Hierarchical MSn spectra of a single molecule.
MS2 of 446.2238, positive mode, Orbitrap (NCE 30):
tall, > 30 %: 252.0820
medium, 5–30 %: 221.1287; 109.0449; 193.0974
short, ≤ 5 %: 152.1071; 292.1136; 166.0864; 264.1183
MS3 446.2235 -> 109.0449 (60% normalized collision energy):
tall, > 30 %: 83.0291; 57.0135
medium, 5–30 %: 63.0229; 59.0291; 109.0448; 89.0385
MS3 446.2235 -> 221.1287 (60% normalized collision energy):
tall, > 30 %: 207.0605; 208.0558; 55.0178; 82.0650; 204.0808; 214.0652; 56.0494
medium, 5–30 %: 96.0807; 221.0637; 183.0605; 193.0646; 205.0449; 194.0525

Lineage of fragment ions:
C27H29FN3O2+ -(C20H23N3O2)-> C7H6F+
C27H29FN3O2+ -(C15H12FN)-> C12H17N2O2+
Question: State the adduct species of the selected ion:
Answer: [M+H]+
Question: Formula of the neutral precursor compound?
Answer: C27H28FN3O2
Question: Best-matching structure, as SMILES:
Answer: O=C(c1cc2ccccc2n1Cc1ccccc1F)N1CCC2C(CCC(=O)N2C2CC2)C1
